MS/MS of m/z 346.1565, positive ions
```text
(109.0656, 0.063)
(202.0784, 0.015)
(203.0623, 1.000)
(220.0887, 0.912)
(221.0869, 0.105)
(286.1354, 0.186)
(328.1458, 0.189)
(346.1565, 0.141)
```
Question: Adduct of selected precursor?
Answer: [M+H]+
Question: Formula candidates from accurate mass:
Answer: C18H20FN3O3 (+1.0 ppm), C16H22F3N3S (+1.7 ppm), C13H23F4N3OS (-1.7 ppm), C14H29Cl2NO4 (+5.4 ppm); 56 CHNOPSFCl formulas within 10 ppm
Question: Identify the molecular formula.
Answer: C18H20FN3O3
Question: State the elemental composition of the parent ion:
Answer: C18H21FN3O3+
Question: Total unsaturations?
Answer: 10
Question: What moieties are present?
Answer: carboxylic acid, amide, benzene ring, pyrazole, aryl fluoride
Question: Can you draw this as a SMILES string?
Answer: Cn1nc(C(=O)NC2(CC(=O)O)CCCC2)cc1-c1ccc(F)cc1
Question: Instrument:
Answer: Bruker timsTOF Pro 2
Question: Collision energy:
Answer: 20 eV
Question: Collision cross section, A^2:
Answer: 184.8
